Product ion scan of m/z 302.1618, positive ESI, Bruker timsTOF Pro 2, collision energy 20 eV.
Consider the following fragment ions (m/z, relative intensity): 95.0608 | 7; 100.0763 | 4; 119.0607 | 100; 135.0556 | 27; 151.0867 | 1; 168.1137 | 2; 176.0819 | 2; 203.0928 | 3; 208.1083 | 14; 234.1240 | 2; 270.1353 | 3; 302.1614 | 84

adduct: [M+H]+
formula: C15H19N5O2
smiles: c1(C2CC(OC)CN2C(=O)c2cnc(C)nc2C)ncc[nH]1
